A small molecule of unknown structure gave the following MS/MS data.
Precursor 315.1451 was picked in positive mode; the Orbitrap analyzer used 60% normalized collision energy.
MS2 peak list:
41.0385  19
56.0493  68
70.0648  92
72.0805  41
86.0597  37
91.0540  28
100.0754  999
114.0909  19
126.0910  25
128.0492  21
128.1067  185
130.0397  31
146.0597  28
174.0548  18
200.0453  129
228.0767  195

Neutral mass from [M+H]+: 315.1451 - 1.0073 = 314.1378 Da.
The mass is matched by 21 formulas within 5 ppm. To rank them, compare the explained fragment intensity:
C16H18N4O3 -0.2 ppm, 100%
C9H18N10OS -2.4 ppm, 100%
C9H15FN10O2 +4.7 ppm, 100%
C11H19ClN8O +2.5 ppm, 97%
Rather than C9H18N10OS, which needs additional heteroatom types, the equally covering C16H18N4O3 is selected (-0.2 ppm, RDBE 10).
Breaking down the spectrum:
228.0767 C12H10N3O2+, loss of morpholine (C4H9NO)
200.0453 C10H6N3O2+, loss of C6H13NO
128.1067 C7H14NO+, loss of C9H5N3O2
100.0754 C5H10NO+, loss of C11H9N3O2; methylene-morpholinium
86.0597 C4H8NO+, loss of C12H11N3O2
72.0805 C4H10N+, loss of C12H9N3O3
70.0648 C4H8N+, loss of C12H11N3O3
56.0493 C3H6N+, loss of C13H13N3O3
Which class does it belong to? Phenylpropanoids and polyketides > Coumarins and derivatives
Conclusion: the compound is C1CN(CCCn2nnc3c(=O)oc4ccccc4c32)CCO1, formula C16H18N4O3.
